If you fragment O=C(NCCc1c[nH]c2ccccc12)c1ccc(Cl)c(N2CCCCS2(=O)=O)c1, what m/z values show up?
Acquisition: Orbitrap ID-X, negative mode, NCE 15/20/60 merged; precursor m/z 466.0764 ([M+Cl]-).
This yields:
Ion m/z	I
63.962	100
430.097	88
330.130	57
466.074	33
